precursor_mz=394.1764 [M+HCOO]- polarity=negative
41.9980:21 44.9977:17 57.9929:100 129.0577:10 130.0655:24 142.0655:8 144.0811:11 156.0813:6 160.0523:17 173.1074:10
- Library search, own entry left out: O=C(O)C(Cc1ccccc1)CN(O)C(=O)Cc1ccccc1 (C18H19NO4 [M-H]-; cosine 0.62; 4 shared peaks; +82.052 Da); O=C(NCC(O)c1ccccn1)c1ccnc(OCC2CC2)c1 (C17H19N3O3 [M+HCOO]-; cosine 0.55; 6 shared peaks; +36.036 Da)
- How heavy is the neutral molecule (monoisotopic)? 349.1790
- Neutral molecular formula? C21H23N3O2
- The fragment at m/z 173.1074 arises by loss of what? C11H11NO4
- Characteristic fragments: 41.9980 = cyanate
- Assign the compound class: Organoheterocyclic compounds > Indoles and derivatives > Tryptamines and derivatives
- Detected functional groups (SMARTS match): amide, secondary amine, benzene ring, indole
- SMILES: Cc1[nH]c2ccccc2c1CCNCc1ccc(C=CC(=O)NO)cc1
- Name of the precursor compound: Panobinostat
- Instrument: Orbitrap ID-X
- Energy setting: NCE 60
